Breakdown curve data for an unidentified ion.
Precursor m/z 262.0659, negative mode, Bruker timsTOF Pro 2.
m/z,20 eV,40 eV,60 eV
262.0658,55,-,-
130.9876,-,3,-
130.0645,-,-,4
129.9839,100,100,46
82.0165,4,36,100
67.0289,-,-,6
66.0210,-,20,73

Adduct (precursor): [M-H]-
Can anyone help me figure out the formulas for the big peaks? 129.9839 C3H2N2O2S-; 66.0210 C3H2N2-
Which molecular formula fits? C12H13N3O2S
Predicted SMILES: Cc1cccc2c1CCN2S(=O)(=O)c1cn[nH]c1
Annotated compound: 4-methyl-1-(1H-pyrazole-4-sulfonyl)-2,3-dihydro-1H-indole
